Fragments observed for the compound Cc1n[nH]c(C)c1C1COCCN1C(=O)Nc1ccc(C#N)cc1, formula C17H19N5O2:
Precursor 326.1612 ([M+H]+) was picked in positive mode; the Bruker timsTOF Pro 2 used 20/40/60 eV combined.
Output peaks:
(86.060, 0.75), (97.076, 0.39), (110.084, 0.05), (117.045, 0.05), (121.076, 0.05), (139.087, 0.26), (182.129, 0.29), (188.082, 0.17), (208.109, 0.05), (230.092, 0.16), (326.161, 1.00)
CCS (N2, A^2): 189.0
